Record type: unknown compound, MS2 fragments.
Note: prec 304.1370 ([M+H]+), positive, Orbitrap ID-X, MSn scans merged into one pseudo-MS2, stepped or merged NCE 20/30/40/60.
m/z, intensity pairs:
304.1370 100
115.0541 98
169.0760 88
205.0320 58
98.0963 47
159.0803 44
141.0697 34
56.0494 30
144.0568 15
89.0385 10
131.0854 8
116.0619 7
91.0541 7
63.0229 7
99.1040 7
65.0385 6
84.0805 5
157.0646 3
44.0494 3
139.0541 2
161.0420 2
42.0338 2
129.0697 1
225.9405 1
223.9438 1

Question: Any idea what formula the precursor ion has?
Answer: C17H22NO2S+
Question: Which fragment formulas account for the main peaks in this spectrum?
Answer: 205.0320 C11H9O2S+, 141.0697 C11H9+, 99.1040 C6H13N+, 98.0963 C6H12N+, 84.0805 C5H10N+, 65.0385 C5H5+, 63.0229 C5H3+, 56.0494 C3H6N+
Question: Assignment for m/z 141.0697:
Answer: C11H9+
Question: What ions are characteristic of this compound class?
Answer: 84.0805 = tetrahydropyridinium (piperidine type)
Question: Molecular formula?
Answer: C17H21NO2S
Question: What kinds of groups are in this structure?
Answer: sulfonamide, benzene ring, piperidine
Question: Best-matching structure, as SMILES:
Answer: Cc1ccc2cc(S(=O)(=O)N3CCC(C)CC3)ccc2c1
